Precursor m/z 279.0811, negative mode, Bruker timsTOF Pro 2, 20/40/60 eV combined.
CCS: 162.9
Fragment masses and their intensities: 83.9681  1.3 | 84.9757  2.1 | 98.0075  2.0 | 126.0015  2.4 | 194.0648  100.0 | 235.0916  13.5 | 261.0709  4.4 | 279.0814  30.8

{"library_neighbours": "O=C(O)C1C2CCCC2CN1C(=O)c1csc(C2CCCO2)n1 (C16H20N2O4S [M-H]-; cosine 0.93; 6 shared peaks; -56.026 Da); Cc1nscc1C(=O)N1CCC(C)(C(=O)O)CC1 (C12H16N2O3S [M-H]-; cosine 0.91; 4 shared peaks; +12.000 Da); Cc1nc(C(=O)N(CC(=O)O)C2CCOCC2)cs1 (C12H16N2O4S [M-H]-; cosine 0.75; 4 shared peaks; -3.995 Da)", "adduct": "[M-H]-", "formula": "C13H16N2O3S", "fragments": "261.0709 C13H13N2O2S-, 235.0916 C12H15N2OS-, 194.0648 C10H12NOS-", "neutral_losses": "H2O (water) to 261.0709; CO2 (carbon dioxide) to 235.0916", "smiles": "Cc1nscc1C(=O)N1CC2CCCC2C1C(=O)O"}
